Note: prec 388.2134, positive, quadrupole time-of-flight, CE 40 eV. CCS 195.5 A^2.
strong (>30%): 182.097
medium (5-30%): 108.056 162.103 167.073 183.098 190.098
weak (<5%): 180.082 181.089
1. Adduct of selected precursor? [M+H]+
2. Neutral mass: 387.2059
3. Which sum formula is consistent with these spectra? C23H25N5O
4. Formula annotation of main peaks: 190.098 C10H12N3O+; 182.097 C13H12N+; 167.073 C12H9N+; 162.103 C9H12N3+; 108.056 C5H6N3+
5. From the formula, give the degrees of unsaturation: 14
6. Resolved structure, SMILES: CC(NC(=O)C1CCN(c2cnccn2)CC1)c1ccc(-c2ccncc2)cc1
7. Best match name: 1-(pyrazin-2-yl)-N-{1-[4-(pyridin-4-yl)phenyl]ethyl}piperidine-4-carboxamide
